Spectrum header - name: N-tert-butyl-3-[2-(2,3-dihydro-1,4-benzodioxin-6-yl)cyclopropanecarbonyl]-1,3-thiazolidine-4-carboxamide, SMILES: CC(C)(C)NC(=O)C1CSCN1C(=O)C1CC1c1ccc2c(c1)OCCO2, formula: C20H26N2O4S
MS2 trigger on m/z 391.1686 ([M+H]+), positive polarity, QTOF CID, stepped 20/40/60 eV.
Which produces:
tall (above 30% of base peak): 175.0760 / 203.0710. medium (5-30%): 88.0217 / 103.0550 / 119.0500 / 131.0500 / 147.0449 / 160.0522 / 185.0604 / 318.0802. short (below 5%): 189.1064 / 290.0851.
CCS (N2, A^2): 199.9
